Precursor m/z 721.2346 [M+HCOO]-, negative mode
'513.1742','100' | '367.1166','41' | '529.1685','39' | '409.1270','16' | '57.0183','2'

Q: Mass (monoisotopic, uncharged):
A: 676.2367
Q: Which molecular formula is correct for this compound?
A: C33H40O15
Q: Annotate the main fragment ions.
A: 513.1742 C27H29O10-
Q: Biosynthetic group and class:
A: Shikimates and Phenylpropanoids / Flavonoids
Q: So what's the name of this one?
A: Icariin
Q: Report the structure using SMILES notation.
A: COc1ccc(-c2oc3c(CC=C(C)C)c(OC4OC(CO)C(O)C(O)C4O)cc(O)c3c(=O)c2OC2OC(C)C(O)C(O)C2O)cc1
Q: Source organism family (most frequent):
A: Berberidaceae
Q: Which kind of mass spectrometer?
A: Orbitrap ID-X
Q: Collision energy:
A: 20% (normalized)
